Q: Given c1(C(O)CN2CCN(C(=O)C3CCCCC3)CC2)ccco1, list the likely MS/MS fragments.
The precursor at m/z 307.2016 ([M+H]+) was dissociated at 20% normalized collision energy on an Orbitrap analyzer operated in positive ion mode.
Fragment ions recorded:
#1 289.191 100% = C17H25N2O2+
#2 179.118 30% = C10H15N2O+
#3 307.202 22% = C17H27N2O3+
#4 83.085 15% = C6H11+
#5 261.123 6%
#6 209.165 5% = C12H21N2O+
#7 207.149 3% = C12H19N2O+
#8 111.080 2% = C7H11O+
